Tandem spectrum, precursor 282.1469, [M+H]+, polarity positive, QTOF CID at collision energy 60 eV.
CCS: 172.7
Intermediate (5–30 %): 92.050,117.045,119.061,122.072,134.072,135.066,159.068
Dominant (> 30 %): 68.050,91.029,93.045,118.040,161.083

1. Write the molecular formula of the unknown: C14H15N7
2. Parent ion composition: C14H16N7+
3. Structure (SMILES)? Cc1cc(C#N)nc(N2CCn3c(nnc3C3CC3)C2)n1
